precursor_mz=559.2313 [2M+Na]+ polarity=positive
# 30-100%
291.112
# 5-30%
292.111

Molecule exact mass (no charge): 268.1212. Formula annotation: C16H16N2O2. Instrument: Bruker timsTOF Pro 2. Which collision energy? 20 eV. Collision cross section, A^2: 236.4.
